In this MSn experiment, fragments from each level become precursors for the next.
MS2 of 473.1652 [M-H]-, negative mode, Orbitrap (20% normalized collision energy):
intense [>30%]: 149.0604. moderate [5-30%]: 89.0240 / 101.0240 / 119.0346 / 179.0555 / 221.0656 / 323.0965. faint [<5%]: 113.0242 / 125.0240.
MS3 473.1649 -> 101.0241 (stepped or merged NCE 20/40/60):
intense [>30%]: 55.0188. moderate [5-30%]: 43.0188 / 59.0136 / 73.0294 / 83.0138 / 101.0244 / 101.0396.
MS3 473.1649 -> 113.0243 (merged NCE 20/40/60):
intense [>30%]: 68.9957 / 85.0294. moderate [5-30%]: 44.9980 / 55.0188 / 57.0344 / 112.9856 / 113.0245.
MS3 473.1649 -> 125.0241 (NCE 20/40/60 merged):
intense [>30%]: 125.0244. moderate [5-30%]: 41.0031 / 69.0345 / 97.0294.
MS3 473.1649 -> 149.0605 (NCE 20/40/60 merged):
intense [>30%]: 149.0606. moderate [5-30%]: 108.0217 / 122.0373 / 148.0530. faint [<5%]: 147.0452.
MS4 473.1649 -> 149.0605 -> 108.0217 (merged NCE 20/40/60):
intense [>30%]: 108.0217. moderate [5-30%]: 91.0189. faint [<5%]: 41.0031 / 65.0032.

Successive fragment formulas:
C21H29O12- -(C17H24O9)-> C4H5O3-
C21H29O12- -(C16H24O9)-> C5H5O3-
C21H29O12- -(C15H24O9)-> C6H5O3-
C21H29O12- -(C12H20O10)-> C9H9O2- -(C3H5)-> C6H4O2-
Question: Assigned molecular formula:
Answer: C21H30O12
Question: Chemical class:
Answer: Organooxygen compounds / Carbohydrates and carbohydrate conjugates
Question: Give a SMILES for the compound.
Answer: C=CCc1ccc(OC2OC(COC3OC(CO)C(O)C(O)C3O)C(O)C(O)C2O)c(O)c1
